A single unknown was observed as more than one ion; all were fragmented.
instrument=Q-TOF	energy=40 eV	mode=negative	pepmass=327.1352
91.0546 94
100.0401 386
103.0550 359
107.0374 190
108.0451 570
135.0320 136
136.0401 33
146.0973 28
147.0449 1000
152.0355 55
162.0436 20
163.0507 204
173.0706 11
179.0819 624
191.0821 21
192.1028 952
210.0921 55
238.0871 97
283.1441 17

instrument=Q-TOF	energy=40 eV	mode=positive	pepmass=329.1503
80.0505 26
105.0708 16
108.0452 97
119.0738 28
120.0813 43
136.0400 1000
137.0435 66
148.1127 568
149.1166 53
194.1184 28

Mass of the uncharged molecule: 328.1425 from 327.1352 as [M-H]-; 328.1430 from 329.1503 as [M+H]+.
formula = C18H20N2O4
fragments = from the [M-H]- precursor, 192.1028 C11H14NO2-; 179.0819 C9H11N2O2-; 147.0449 C9H7O2-; 108.0451 C6H6NO-; 100.0401 C4H6NO2-
smiles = CCN(C(=O)c1ccc(C)[nH]c1=O)C(Cc1ccccc1)C(=O)O
